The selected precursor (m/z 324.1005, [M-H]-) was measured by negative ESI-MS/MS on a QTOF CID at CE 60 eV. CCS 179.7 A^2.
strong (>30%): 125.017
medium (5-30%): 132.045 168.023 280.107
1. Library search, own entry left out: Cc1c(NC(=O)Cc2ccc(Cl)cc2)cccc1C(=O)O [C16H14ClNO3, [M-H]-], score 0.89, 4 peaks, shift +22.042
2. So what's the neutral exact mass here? 325.1081
3. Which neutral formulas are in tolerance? C16H20ClNO4 (-1.0 ppm), C9H19F4N3O3S (-1.7 ppm), C22H15NO2 (-7.7 ppm), C7H16F5N7S (-9.3 ppm), C9H14F3N7O3 (-10.0 ppm); 56 CHNOPSFCl formulas within 10 ppm
4. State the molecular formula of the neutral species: C16H20ClNO4
5. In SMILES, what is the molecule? Cc1cc(C(=O)NCC2(CC(=O)O)CCOCC2)ccc1Cl
